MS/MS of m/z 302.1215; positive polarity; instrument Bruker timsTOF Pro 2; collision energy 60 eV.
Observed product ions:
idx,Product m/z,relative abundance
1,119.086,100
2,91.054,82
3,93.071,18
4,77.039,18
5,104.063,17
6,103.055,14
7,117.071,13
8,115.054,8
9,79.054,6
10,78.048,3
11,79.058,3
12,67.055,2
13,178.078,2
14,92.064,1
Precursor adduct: [M+H]+
Which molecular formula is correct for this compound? C17H19NO2S
Structure, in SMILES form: c1(NC(=O)CS(=O)Cc2cc(C)ccc2C)ccccc1
